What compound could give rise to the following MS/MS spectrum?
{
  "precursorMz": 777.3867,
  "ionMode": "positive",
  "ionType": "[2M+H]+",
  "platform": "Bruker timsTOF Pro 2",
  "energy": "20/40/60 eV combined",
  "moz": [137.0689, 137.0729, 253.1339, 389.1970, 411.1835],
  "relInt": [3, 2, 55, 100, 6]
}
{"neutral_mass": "388.1899", "precursor_ion": "C46H49N8O4+", "fragments": "389.1970 C23H25N4O2+; 253.1339 C16H17N2O+", "formula": "C23H24N4O2", "rdbe": "14", "groups": "amide, benzene ring, pyridine", "smiles": "Cc1ccc(C(=O)NCc2ccc(C(C)NC(=O)c3ccc(C)nc3)cc2)cn1"}
